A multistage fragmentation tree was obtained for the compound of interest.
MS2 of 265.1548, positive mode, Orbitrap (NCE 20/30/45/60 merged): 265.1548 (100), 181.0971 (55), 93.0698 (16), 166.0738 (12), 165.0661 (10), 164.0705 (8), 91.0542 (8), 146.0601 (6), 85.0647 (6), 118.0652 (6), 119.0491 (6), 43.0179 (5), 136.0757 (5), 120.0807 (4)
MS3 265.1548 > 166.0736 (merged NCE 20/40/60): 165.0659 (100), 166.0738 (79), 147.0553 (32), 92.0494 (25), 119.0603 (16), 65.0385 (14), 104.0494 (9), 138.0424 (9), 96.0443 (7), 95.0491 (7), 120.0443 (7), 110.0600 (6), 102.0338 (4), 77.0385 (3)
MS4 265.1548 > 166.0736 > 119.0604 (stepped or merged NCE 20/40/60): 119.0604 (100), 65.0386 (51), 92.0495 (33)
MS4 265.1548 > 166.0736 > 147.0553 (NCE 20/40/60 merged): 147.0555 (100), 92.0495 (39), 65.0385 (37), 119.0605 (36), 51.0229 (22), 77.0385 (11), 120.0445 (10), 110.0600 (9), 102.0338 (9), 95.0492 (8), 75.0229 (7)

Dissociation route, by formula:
C14H21N2O3+ -(C6H11O)-> C8H10N2O2+ -(CH3O2)-> C7H7N2+
C14H21N2O3+ -(C6H11O)-> C8H10N2O2+ -(H3O)-> C8H7N2O+
{"adduct": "[M+H]+", "formula": "C14H20N2O3", "smiles": "CC(C)c1cc(C(=O)NC2(C)CCOC2)cc(=O)[nH]1"}
